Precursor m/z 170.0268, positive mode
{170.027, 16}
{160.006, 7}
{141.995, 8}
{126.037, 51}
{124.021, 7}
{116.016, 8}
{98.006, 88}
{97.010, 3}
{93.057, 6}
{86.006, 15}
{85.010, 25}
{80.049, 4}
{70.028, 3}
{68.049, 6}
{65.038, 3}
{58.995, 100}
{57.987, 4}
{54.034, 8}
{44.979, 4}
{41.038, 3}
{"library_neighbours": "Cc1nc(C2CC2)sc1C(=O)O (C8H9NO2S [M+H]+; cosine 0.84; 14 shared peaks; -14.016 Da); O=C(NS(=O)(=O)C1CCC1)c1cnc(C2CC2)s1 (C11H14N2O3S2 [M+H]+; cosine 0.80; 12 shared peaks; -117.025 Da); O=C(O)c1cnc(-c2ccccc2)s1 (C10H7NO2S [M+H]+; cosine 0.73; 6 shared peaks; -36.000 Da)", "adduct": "[M+H]+", "neutral_mass": "169.0197", "formula": "C7H7NO2S", "fragments": "141.995 C5H4NO2S+, 126.037 C6H8NS+, 116.016 C4H6NOS+, 98.006 C4H4NS+, 86.006 C3H4NS+", "smiles": "C1CC1c1ncc(C(=O)O)s1", "instrument": "Orbitrap ID-X", "collision_energy": "NCE 45"}
